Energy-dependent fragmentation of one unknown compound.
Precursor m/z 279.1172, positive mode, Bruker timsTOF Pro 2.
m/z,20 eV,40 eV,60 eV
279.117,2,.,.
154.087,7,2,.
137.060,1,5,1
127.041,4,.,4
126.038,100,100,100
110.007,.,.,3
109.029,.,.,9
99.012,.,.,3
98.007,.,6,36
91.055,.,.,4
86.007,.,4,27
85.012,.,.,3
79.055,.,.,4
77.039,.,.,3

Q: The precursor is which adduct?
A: [M+H]+
Q: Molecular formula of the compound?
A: C14H18N2O2S
Q: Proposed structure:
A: CC(C)c1ccoc1C(=O)NC(C)(C)c1nccs1
Q: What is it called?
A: 3-(propan-2-yl)-N-[2-(1,3-thiazol-2-yl)propan-2-yl]furan-2-carboxamide
